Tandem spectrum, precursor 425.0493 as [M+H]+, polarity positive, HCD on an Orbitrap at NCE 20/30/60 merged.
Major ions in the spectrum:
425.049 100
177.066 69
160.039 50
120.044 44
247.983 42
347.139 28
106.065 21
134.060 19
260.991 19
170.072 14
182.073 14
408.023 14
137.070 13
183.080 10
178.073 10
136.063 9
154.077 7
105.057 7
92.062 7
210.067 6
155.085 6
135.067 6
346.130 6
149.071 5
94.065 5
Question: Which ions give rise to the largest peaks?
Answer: 247.983 C12H9BrO+, 177.066 C9H9N2O2+, 160.039 C9H6NO2+, 120.044 C7H6NO+, 106.065 C7H8N+
Question: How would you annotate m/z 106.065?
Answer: C7H8N+
Question: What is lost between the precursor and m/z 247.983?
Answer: C9H9N2O2
Question: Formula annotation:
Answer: C21H17BrN2O3
Question: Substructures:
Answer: amide, benzene ring, aryl bromide
Question: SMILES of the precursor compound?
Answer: NC(=O)c1ccc(NC(=O)COc2ccc(-c3ccccc3)cc2Br)cc1
